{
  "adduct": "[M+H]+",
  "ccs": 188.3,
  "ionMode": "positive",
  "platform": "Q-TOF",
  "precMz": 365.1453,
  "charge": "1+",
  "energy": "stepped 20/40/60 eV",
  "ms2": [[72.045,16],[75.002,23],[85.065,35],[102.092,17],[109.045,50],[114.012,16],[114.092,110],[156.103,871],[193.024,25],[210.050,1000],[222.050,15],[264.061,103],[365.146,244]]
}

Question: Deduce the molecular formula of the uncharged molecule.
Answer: C17H21FN4O2S
Question: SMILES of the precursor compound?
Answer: Fc1cccc(Cc2nnc(NC(=O)CCNC(=O)C(C)(C)C)s2)c1
